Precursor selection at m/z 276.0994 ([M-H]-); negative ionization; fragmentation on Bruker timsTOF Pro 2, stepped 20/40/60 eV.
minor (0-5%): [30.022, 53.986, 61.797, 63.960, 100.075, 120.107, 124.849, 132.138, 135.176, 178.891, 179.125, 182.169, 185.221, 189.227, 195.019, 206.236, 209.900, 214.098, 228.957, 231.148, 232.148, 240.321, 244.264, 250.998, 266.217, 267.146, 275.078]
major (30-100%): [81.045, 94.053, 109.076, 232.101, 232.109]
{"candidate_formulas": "C13H15N3O4 (+1.5 ppm), C12H20ClNO4 (-5.1 ppm), C12H18F2NO2P (+8.5 ppm); 21 CHNOPSFCl formulas within 10 ppm", "formula": "C13H15N3O4", "smiles": "CC(C)c1cc(C(=O)NCc2ccc(C(=O)O)o2)n[nH]1"}
